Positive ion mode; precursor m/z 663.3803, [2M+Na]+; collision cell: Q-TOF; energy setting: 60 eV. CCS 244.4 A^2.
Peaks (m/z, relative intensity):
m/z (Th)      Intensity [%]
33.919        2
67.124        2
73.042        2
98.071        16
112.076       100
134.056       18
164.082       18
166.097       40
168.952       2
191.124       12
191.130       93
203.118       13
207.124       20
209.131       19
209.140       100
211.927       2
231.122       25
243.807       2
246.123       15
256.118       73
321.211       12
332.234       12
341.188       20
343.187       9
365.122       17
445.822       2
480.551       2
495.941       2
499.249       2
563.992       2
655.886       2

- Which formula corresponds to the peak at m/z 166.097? C8H12N3O+
- Top-ranked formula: C15H24N6O2
- SMILES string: CC(C)c1nc(CN2CCCC(O)(Cc3nncn3C)C2)no1
